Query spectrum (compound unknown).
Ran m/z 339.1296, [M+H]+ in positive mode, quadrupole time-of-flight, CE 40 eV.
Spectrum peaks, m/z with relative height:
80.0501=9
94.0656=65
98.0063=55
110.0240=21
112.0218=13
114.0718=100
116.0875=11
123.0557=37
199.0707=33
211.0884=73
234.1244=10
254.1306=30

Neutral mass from [M+H]+: 339.1296 - 1.0073 = 338.1223 Da.
Accurate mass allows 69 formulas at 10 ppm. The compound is C15H19FN4O2S (+3.1 ppm, 8 rings plus double bonds).
Product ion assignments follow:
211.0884 C10H12FN2O2+, loss of C5H8N2S
123.0557 C6H7N2O+, loss of C9H13FN2OS
114.0718 C6H9FN+, loss of C9H11N3O2S
98.0063 C4H4NS+, loss of C11H16FN3O2
94.0656 C6H8N+, loss of C9H12FN3O2S
Proposed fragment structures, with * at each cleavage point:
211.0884 *C(F)CC(*)CN(C)C(=O)c1cc(C)on1
114.0718 *CC1CC(F)CN1C*
98.0063 *Cc1nccs1
Confirmed: Cc1cc(C(=O)N(C)CC2CC(F)CN2Cc2nccs2)no1 (C15H19FN4O2S).
